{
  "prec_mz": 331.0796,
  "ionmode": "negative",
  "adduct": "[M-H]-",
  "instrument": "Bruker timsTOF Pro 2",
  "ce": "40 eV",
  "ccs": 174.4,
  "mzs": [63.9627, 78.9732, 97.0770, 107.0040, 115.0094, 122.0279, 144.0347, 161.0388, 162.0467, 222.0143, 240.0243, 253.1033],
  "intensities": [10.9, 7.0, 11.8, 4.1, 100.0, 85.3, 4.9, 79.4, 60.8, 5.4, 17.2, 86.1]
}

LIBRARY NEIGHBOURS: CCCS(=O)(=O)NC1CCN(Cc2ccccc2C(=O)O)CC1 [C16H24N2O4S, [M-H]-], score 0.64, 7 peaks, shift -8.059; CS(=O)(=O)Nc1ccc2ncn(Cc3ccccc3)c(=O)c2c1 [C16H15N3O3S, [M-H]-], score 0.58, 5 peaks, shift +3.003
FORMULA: C13H20N2O4S2
FRAGMENTS: 253.1033 C12H17N2O2S-, 122.0279 C3H8NO2S-, 115.0094 C4H5NOS-
RDBE: 5
GROUPS: sulfonamide, benzene ring, piperidine
SMILES: CS(=O)(=O)N1CCC(NS(=O)(=O)Cc2ccccc2)CC1
